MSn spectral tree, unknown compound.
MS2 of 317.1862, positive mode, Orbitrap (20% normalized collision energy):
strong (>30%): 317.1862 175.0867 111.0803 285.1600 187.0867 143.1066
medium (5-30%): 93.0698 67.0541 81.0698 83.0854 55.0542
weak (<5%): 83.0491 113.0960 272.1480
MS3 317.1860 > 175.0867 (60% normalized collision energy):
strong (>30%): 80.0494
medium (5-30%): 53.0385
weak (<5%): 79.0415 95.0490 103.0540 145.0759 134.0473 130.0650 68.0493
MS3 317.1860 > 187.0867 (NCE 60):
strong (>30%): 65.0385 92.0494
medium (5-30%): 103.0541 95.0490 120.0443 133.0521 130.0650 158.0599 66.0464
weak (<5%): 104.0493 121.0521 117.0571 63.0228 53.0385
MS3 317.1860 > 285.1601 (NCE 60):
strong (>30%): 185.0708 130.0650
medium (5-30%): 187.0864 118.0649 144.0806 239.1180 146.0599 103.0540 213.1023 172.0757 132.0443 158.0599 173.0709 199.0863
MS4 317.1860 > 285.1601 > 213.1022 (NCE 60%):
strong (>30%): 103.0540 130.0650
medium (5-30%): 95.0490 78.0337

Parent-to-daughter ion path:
C18H25N2O3+ -(C8H14O2)-> C10H11N2O+
C18H25N2O3+ -(C7H14O2)-> C11H11N2O+
C18H25N2O3+ -(CH4O)-> C17H21N2O2+ -(C4H8O)-> C13H13N2O+
1. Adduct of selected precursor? [M+H]+
2. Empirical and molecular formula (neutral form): C18H24N2O3
3. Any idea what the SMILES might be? COCC(Nc1ccc2nc(C3CC3)oc2c1)C1CCOCC1
